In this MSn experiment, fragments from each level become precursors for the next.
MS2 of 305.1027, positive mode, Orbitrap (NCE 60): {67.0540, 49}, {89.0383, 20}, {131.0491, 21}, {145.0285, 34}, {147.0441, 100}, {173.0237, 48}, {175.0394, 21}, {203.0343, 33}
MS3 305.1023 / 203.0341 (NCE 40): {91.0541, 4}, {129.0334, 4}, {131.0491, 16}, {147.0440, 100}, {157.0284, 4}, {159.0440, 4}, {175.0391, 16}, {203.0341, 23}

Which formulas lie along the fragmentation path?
C16H17O6+, minus C5H10O2 gives C11H7O4+
Adduct	[M+H]+
Formula	C16H16O6
Smiles	CC(C)(O)C(O)COc1c2occc2cc2ccc(=O)oc12
Name	Heraclenol
Main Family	Rutaceae
